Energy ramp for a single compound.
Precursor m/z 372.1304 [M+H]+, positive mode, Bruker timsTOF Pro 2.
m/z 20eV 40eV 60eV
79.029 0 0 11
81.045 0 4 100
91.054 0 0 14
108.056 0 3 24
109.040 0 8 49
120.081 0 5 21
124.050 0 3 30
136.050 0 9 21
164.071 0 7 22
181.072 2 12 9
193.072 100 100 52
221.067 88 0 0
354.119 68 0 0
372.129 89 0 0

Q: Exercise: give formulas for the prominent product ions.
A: 354.119 C17H16N5O4+; 221.067 C9H9N4O3+; 193.072 C8H9N4O2+; 181.072 C7H9N4O2+; 164.071 C9H10NO2+; 120.081 C8H10N+; 91.054 C7H7+
Q: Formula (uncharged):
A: C17H17N5O5
Q: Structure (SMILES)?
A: Cc1cc(NC(=O)Cn2cnc3c2c(=O)n(C)c(=O)n3C)ccc1C(=O)O
Q: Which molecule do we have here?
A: 4-[2-(1,3-dimethyl-2,6-dioxo-2,3,6,7-tetrahydro-1H-purin-7-yl)acetamido]-2-methylbenzoic acid
